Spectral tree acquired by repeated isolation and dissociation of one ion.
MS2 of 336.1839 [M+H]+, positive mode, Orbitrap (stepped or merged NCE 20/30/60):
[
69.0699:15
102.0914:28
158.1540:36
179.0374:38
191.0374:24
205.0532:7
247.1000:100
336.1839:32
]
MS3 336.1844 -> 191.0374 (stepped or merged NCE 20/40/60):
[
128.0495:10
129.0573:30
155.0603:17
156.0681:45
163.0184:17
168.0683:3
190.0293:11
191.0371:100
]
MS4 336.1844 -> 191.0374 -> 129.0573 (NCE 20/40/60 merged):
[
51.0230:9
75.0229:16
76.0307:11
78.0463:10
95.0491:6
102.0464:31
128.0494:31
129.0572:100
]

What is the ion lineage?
C18H27ClN3O+ -(C8H19NO)-> C10H8ClN2+ -(CHClN)-> C9H7N+
Question: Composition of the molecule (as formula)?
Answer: C18H26ClN3O
Question: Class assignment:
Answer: Quinolines and derivatives / Aminoquinolines and derivatives
Question: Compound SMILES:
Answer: CCN(CCO)CCCC(C)Nc1ccnc2cc(Cl)ccc12
Question: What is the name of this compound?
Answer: Hydroxychloroquine
